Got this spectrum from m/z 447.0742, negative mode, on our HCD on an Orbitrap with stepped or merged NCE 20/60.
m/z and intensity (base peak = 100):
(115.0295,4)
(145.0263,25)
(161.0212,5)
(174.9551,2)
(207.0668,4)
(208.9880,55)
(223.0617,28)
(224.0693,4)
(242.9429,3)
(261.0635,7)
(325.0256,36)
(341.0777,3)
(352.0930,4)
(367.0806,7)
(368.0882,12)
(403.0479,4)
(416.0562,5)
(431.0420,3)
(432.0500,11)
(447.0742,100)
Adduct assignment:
[M-H]-
Candidate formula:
C20H15F3N4O3S
Structure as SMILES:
COc1ccc2nc(-c3ccc(NS(=O)(=O)c4cccc(C(F)(F)F)c4)cc3)cn2n1
